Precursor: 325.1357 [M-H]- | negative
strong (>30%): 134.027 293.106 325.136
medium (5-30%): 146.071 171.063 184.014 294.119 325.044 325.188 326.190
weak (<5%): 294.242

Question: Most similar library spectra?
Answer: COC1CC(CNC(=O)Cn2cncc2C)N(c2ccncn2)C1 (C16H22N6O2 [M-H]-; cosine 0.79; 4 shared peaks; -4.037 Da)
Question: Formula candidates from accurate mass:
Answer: C11H20F6N2O2 (+0.2 ppm), C14H22N4O3S (+5.3 ppm), C14H25F2O4P (-8.8 ppm), C13H26O7S (+9.4 ppm); 42 CHNOPSFCl formulas within 10 ppm
Question: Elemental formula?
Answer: C14H22N4O3S
Question: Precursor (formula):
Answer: C14H21N4O3S-
Question: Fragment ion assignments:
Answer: 294.119 C13H18N4O2S-, 146.071 C8H8N3-, 134.027 C4H8NO2S-
Question: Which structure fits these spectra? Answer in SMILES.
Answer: COC1CC(CNS(=O)(=O)CC2CC2)N(c2ccncn2)C1
Question: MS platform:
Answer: Bruker timsTOF Pro 2
Question: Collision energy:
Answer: 20/40/60 eV combined
Question: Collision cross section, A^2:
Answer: 185.7
